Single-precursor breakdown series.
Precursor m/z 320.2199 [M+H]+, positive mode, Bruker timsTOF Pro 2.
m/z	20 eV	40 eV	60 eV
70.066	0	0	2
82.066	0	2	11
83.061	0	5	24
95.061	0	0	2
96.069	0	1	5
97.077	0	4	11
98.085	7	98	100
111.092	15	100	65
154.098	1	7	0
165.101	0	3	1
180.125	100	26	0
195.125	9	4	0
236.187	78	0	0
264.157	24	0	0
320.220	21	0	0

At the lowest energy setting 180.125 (C8H14N5+) is the base peak; at the highest, 98.085 (C5H10N2+) is.
1. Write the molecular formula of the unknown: C15H25N7O
2. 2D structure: Cc1noc(C2CN(Cc3ncnn3C(C)(C)C)CCN2C)n1
